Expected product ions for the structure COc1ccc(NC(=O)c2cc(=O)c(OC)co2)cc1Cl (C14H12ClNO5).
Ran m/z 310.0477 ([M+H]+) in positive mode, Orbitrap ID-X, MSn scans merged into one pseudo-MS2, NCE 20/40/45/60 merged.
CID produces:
       mz   rel_int assignment
  55.0178        10
  58.0049         3
  68.9969         3
  71.0126        12
  82.0047         6
  84.0205        17   C4H4O2+
  97.0281         3   C5H5O2+
 108.9838         4   C6H2Cl+
 112.0153        41
 126.0307         4
 127.0387        81   C6H7O3+
 141.0210         4
 153.0180         4   C7H5O4+
 156.9849         9
 310.0478       100 C14H13ClNO5+
